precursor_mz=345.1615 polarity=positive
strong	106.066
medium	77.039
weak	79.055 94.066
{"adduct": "[M+H]+", "formula": "C19H21FN2O3", "fragments": "106.066 C7H8N+; 94.066 C6H8N+; 77.039 C6H5+", "smiles": "COc1cc(C(=O)NCc2ccc(NC(=O)C(C)C)cc2)ccc1F", "instrument": "Bruker timsTOF Pro 2", "collision_energy": "60 eV", "ccs": "193.9"}
